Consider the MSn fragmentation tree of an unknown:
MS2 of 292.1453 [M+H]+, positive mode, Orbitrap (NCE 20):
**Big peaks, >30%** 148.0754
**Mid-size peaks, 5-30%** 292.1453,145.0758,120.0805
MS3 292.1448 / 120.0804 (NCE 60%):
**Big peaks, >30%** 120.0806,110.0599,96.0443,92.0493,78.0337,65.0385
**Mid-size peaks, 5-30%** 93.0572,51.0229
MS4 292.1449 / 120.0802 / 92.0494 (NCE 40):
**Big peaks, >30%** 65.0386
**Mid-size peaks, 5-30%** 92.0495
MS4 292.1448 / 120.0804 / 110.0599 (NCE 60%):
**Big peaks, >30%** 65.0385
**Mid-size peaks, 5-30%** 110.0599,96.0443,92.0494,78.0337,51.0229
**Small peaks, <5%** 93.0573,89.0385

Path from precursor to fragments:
C18H18N3O+, minus C10H8N2O gives C8H10N+, minus C2H4 gives C6H6N+
What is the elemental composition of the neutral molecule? C18H17N3O
Enter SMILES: O=C(CCCc1ccccn1)Nc1cnc2ccccc2c1
Which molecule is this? 4-(pyridin-2-yl)-N-(quinolin-3-yl)butanamide
